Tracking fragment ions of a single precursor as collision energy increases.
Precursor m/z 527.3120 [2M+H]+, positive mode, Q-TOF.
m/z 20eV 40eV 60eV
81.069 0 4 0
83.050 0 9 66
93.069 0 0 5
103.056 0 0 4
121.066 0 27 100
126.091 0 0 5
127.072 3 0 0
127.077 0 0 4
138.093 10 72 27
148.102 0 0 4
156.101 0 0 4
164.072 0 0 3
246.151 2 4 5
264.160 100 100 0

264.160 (C15H22NO3+) dominates at low energy and 121.066 (C8H9O+) at high energy.
1. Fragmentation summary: 264.160 C15H22NO3+; 138.093 C8H12NO+; 121.066 C8H9O+; 83.050 C5H7O+
2. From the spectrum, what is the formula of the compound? C15H21NO3
3. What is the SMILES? O=C(CC1CCOCC1)NCCc1cccc(O)c1
